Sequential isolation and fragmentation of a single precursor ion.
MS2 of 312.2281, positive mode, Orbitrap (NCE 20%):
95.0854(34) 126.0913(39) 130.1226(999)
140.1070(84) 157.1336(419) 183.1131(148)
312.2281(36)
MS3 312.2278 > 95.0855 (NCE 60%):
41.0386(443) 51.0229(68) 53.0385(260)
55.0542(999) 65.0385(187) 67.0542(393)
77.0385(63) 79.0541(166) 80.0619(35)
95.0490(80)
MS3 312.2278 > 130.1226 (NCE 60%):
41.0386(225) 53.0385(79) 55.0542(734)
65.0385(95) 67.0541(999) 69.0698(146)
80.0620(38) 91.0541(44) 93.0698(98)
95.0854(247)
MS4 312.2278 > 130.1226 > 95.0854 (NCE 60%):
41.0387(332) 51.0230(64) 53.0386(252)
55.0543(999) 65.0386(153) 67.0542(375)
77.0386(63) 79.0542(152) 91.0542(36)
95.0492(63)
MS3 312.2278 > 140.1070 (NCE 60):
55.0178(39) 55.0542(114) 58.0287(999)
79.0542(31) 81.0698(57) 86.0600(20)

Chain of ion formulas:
C16H30N3O3+ -(C9H19N3O3)-> C7H11+
C16H30N3O3+ -(C9H14N2O2)-> C7H16NO+ -(H5NO)-> C7H11+
C16H30N3O3+ -(C8H16N2O2)-> C8H14NO+
{"adduct": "[M+H]+", "formula": "C16H29N3O3", "smiles": "CNC(=O)C1CCC(NC(=O)NC2CCCCC2CO)CC1"}
